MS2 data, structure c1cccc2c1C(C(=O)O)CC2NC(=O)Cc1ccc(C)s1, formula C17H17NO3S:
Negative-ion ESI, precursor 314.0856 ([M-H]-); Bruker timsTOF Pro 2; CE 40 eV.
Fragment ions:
strong (>30%): 111.0275 115.0547
medium (5-30%): 109.0115 130.0649 153.0241
weak (<5%): 96.0039 123.9971 139.0208
